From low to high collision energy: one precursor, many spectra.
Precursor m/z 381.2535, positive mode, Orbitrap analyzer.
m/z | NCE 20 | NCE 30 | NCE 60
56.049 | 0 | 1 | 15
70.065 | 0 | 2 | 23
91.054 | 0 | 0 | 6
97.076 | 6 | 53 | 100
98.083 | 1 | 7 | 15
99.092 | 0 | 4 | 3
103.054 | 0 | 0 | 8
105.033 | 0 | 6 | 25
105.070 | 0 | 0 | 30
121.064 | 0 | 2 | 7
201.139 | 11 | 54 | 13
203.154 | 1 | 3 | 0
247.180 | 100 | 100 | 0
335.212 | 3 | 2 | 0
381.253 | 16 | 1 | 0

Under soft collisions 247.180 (C15H23N2O+) leads; under hard collisions 97.076 (C5H9N2+) leads.
{"adduct": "[M+H]+", "formula": "C24H32N2O2", "class": "Carbonyl compounds", "smiles": "CCOC(CN1CCN(CC(C)C(=O)c2ccccc2)CC1)c1ccccc1", "name": "Eprazinone"}
